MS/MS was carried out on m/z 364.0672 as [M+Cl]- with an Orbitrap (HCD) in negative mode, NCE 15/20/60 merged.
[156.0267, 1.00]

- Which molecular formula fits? C17H13F2N3O2
- Annotated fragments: 156.0267 C7H4F2NO-
- Predicted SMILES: O=C(NCCc1nnc(-c2ccccc2)o1)c1ccc(F)c(F)c1
